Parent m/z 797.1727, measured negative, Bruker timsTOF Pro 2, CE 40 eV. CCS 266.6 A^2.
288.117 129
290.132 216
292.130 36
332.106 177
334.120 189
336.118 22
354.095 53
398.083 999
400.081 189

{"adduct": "[2M-H]-", "neutral_mass": "399.0907", "formula": "C18H22ClNO5S", "fragments": "398.083 C18H21ClNO5S-; 332.106 C18H19ClNO3-; 290.132 C17H21ClNO-", "smiles": "CC(C)(Cc1cccc(Cl)c1)C(=O)N1CC2(C1)C(C(=O)O)CCS2(=O)=O", "name": "2-[3-(3-chlorophenyl)-2,2-dimethylpropanoyl]-5,5-dioxo-5lambda6-thia-2-azaspiro[3.4]octane-8-carboxylic acid"}
